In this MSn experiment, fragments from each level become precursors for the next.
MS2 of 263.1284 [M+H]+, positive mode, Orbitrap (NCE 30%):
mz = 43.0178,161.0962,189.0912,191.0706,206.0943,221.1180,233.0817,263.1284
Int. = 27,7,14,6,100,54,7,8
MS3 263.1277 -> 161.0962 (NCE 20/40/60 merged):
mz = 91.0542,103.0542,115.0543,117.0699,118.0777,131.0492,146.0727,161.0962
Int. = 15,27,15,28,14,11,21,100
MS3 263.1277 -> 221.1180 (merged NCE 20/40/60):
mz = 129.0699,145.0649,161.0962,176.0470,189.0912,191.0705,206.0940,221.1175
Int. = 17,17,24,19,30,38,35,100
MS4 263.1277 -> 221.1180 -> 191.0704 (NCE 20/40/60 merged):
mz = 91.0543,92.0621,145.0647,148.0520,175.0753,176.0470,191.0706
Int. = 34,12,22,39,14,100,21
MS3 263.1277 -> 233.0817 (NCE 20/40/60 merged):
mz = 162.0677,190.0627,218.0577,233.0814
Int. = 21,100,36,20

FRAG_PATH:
C15H19O4+ -(C4H6O3)-> C11H13O+
C15H19O4+ -(C2H2O)-> C13H17O3+ -(C2H6)-> C11H11O3+
C15H19O4+ -(C2H6)-> C13H13O4+
Question: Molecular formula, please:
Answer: C15H18O4
Question: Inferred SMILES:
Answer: C=C1C(=O)OC2CC(C)C3=CC(=O)C(O)C3(C)CC12
Question: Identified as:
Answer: 1-Dehydroperuvinine
Question: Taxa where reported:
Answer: Parthenium tomentosum
